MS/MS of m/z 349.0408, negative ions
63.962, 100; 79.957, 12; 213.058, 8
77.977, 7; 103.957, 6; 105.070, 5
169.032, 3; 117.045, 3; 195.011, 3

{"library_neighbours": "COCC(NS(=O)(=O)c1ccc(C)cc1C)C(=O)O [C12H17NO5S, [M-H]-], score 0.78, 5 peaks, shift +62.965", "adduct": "[M+Cl]-", "neutral_mass": "314.0725", "candidate_formulas": "C16H11FN2O4 (+3.5 ppm), C16H14N2O3S (-3.5 ppm), C13H16Cl2N4O (+4.1 ppm), C12H16ClN4O2P (+4.6 ppm); 34 CHNOPSFCl formulas within 5 ppm", "formula": "C16H14N2O3S", "fragments": "103.957 C2O3S-, 79.957 O3S-, 77.977 CH2O2S-, 63.962 O2S-", "smiles": "N#Cc1ccc(NC(=O)CS(=O)(=O)Cc2ccccc2)cc1", "instrument": "Orbitrap ID-X", "collision_energy": "NCE 60%"}
